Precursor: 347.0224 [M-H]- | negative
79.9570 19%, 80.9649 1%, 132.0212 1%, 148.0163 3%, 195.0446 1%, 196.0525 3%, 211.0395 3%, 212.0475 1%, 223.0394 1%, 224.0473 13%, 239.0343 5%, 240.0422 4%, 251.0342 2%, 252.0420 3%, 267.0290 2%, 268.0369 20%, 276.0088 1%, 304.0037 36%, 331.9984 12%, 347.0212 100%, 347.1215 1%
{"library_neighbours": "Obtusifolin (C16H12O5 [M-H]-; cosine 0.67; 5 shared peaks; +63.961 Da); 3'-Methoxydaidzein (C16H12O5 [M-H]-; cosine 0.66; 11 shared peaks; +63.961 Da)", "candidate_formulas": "C18H9N2O4P (-0.9 ppm), C14H10Cl2N6O (+1.0 ppm), C15H7F3N4OS (+1.2 ppm), C16H12O7S (-2.0 ppm); 70 CHNOPSFCl formulas within 5 ppm", "formula": "C16H12O7S", "fragments": "331.9984 C15H8O7S-; 304.0037 C14H8O6S-; 252.0420 C15H8O4-; 224.0473 C14H8O3-; 79.9570 O3S-", "neutral_losses": "CH3 (a methyl radical) to 331.9984", "smiles": "c1(O)ccc2c(=O)c(-c3ccc(OC)c(S(=O)(=O)O)c3)coc2c1", "instrument": "Orbitrap ID-X", "collision_energy": "merged NCE 20/45/60"}
